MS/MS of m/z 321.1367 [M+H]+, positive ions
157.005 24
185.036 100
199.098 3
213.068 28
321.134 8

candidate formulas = C17H21ClN2O2 (+0.8 ppm), C7H19ClF2N8O2 (+2.1 ppm), C9H19F3N4O5 (-4.2 ppm); 26 CHNOPSFCl formulas within 5 ppm
formula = C17H21ClN2O2
fragments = 213.068 C11H14ClO2+; 185.036 C9H10ClO2+
smiles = c1cccnc1CNCc1cc(Cl)c(OCC)c(OCC)c1
instrument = Orbitrap ID-X
collision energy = NCE 30%
